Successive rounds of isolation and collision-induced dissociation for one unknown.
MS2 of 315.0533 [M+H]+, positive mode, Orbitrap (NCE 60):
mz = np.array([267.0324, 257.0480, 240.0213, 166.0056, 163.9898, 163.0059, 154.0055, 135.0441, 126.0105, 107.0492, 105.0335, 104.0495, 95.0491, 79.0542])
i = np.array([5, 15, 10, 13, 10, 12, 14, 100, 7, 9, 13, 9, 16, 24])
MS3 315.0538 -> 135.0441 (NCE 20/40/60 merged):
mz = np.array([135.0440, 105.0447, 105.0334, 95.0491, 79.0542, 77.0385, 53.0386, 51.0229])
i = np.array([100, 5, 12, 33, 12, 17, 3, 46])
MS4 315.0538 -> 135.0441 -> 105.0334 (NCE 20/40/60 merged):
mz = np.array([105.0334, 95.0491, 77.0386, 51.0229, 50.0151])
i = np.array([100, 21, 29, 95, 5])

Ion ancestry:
C16H12ClN2O3+ -(C8H5ClN2O)-> C8H7O2+ -(CH2O)-> C7H5O+
Formula	C16H11ClN2O3
Smiles	O=c1[nH]c(Cc2cccc3c2OCO3)nc2cc(Cl)ccc12
